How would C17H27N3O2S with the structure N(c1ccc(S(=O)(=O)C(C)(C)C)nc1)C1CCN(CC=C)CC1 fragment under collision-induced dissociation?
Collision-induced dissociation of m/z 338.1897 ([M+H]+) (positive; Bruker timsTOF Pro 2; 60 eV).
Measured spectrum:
mass  RelativeIntensity  assignment
124.1126  100  C8H14N+
96.0812  57  C6H10N+
122.0968  29  C8H12N+
94.0653  25  C6H8N+
82.0656  18  C5H8N+
70.0659  10  C4H8N+
80.0499  10  C5H6N+
109.0888  9  C7H11N+
CCS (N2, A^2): 190.4
